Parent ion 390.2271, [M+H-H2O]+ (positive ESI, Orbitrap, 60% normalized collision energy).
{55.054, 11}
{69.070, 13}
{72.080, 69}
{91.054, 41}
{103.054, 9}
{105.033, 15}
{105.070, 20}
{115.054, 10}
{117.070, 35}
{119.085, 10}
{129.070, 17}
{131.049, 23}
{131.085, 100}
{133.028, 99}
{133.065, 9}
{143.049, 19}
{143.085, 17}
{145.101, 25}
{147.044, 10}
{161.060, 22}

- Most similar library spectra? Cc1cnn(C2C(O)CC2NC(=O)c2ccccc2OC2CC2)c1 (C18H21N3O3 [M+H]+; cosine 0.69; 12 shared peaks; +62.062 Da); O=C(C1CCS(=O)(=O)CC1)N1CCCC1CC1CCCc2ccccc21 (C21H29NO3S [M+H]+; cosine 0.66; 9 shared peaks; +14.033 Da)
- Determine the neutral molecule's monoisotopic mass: 407.2308
- Formula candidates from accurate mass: C22H33NO6 (-1.0 ppm), C18H29F4N5O (-1.1 ppm), C17H34ClN5O4 (+1.1 ppm), C15H30FN7O5 (+2.8 ppm), C23H29N5O2 (-4.3 ppm); 22 CHNOPSFCl formulas within 5 ppm
- What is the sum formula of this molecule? C22H33NO6
- Give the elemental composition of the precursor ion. C22H32NO5+
- Give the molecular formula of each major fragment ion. 133.028 C8H5O2+, 131.085 C10H11+, 72.080 C4H10N+
- Substructure-indicative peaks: 72.080 = valine immonium
- Calculate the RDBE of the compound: 7
- Predicted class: Organoheterocyclic compounds / Naphthofurans
- Anyone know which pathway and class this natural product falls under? Terpenoids / Sesquiterpenoids / Drimane sesquiterpenoids
- Annotated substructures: ester; lactone; amide; alcohol
- Structure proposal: CC(=O)NC(C(=O)OC1CCC(C)(C)C2CC=C3C(=O)OCC3(O)C12C)C(C)C
- Name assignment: Berkedrimane B
- Biological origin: Penicillium solitum
